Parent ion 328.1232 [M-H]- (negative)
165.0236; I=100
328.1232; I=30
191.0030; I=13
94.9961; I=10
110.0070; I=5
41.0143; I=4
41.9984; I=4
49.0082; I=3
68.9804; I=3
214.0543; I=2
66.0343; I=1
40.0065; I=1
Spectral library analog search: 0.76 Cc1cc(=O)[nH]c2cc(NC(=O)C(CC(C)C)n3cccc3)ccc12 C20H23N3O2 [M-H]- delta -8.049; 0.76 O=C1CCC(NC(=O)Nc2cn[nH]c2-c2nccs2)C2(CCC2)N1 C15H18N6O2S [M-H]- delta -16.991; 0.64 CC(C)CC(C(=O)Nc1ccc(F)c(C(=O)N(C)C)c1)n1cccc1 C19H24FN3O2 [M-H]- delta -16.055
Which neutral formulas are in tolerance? C16H19N5OS (-1.7 ppm), C17H25Cl2NO (-2.6 ppm), C13H25F2NO2S2 (+3.0 ppm), C8H18ClF2N9O (+4.2 ppm); 19 CHNOPSFCl formulas within 5 ppm
Give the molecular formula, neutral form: C16H19N5OS
Formula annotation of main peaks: 191.0030 C7H3N4OS-, 165.0236 C6H5N4S-, 49.0082 C4H-, 41.9984 CNO-
What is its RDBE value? 10
Does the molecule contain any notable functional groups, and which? amide, thiophene
Any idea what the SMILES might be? CC(C)CC(C(=O)Nc1n[nH]c(-c2cccs2)n1)n1cccc1
MS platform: Orbitrap ID-X, MSn scans merged into one pseudo-MS2
CE: merged NCE 20/40/45/60
